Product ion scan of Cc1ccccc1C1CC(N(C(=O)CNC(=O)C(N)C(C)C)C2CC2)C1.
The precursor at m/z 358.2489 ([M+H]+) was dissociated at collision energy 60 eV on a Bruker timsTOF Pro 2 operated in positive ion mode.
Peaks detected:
72.082 27
91.055 26
105.070 100
115.055 23
117.070 48
129.070 25
130.078 75
145.102 91
